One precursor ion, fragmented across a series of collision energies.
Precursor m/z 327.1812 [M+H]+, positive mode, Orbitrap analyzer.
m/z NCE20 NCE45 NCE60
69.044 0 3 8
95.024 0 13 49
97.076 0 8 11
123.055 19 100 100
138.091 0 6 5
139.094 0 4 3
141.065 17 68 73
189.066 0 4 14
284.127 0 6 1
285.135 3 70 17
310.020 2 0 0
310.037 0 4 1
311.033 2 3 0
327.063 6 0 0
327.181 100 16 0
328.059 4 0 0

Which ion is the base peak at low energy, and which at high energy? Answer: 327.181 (C18H23N4O2+) and 123.055 (C6H7N2O+), respectively.
- Propose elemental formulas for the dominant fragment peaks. 285.135 C15H17N4O2+, 189.066 C10H9N2O2+, 123.055 C6H7N2O+, 97.076 C5H9N2+, 95.024 C4H3N2O+
- From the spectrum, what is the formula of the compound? C18H22N4O2
- Give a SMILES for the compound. CCCN1C(=O)CCc2cc(NC(=O)c3ccn(CC)n3)ccc21
- Which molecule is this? 1-ETHYL-N-(2-OXO-1-PROPYL-1,2,3,4-TETRAHYDROQUINOLIN-6-YL)-1H-PYRAZOLE-3-CARBOXAMIDE
